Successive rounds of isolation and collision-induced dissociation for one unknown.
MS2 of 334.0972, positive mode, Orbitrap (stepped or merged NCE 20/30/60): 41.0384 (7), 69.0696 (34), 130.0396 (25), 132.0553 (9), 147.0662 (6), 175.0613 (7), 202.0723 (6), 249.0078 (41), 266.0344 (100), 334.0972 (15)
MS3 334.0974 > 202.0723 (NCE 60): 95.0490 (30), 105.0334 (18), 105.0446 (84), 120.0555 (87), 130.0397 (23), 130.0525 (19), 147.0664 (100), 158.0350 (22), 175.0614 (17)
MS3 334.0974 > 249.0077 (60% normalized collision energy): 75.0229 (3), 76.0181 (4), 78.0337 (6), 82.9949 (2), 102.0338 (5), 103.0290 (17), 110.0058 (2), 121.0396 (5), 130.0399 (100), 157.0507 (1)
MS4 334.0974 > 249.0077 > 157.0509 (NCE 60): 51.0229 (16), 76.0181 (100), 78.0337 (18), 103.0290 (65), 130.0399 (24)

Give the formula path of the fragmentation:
C14H16N5O3S+ -(C5H8O2S)-> C9H8N5O+
C14H16N5O3S+ -(C5H11N)-> C9H5N4O3S+ -(CO3S)-> C8H5N4+
Q: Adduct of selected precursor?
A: [M+H]+
Q: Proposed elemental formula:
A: C14H15N5O3S
Q: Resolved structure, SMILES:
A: CC1(NC(=O)c2ccc3c(c2)S(=O)(=O)Nc2ncnn2-3)CCC1
